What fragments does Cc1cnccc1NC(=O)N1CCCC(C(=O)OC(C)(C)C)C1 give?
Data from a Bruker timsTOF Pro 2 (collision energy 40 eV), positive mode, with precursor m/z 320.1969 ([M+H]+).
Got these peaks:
135.0559 100
130.0868 9
112.0762 6
84.0815 6
128.0712 3
110.0608 3
